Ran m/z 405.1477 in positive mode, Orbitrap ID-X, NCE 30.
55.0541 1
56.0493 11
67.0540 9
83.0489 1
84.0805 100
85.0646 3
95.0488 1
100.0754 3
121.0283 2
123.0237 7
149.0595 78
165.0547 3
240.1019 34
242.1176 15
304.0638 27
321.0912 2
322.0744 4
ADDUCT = [M+H]+
CANDIDATE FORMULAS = C20H24N2O5S (-0.4 ppm), C19H26ClFO6 (+0.6 ppm), C12H19F2N10O2P (+1.5 ppm), C19H22FN4O3P (-2.3 ppm), C21H20N6OS (-3.7 ppm); 82 CHNOPSFCl formulas within 5 ppm
FORMULA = C20H24N2O5S
RDBE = 10
GROUPS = amide; sulfonamide; benzene ring
SMILES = CCOc1cccc(C(=O)Nc2ccc(S(=O)(=O)NCC3CCCO3)cc2)c1
NAME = 3-ethoxy-N-(4-{[(tetrahydro-2-furanylmethyl)amino]sulfonyl}phenyl)benzamide
